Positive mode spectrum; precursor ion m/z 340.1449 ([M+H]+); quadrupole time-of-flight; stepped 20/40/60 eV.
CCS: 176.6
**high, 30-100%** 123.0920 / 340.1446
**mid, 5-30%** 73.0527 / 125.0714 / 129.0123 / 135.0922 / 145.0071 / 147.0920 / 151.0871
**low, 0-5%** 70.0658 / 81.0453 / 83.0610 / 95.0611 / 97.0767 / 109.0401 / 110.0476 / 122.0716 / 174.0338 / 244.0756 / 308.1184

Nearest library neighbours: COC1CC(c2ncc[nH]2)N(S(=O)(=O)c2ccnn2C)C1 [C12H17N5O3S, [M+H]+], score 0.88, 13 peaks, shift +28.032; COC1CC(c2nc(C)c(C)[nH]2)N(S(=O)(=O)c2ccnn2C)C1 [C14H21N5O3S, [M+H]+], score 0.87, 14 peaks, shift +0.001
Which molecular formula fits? C14H21N5O3S
Q: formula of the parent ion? C14H22N5O3S+
For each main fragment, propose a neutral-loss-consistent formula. 151.0871 C8H11N2O+, 147.0920 C9H11N2+, 135.0922 C8H11N2+, 129.0123 C4H5N2OS+, 123.0920 C7H11N2+
Functional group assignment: methoxy; sulfonamide; pyrrolidine; imidazole
SMILES: COC1CC(c2nc(C)c(C)[nH]2)N(S(=O)(=O)c2cn(C)cn2)C1
